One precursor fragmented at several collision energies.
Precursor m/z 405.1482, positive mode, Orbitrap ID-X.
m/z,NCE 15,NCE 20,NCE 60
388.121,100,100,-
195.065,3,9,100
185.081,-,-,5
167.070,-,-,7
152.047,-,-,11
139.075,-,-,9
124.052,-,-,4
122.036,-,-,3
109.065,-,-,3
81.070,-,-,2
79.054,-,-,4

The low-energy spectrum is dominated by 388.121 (C20H22NO5S+), the high-energy spectrum by 195.065 (C10H11O4+).
Ion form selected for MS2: [M+H]+
Elemental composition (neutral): C20H24N2O5S
Putative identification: 2-[(3,4,5-trimethoxybenzoyl)amino]-5,6,7,8-tetrahydro-4H-cyclohepta[b]thiophene-3-carboxamide
What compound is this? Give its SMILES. COc1cc(C(=O)Nc2sc3c(c2C(N)=O)CCCCC3)cc(OC)c1OC
